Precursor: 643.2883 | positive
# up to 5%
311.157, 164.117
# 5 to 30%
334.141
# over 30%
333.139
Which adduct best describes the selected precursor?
[2M+Na]+
Neutral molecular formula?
C16H20F2N2O2
Instrument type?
Bruker timsTOF Pro 2
Collision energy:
40 eV
CCS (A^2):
244.1
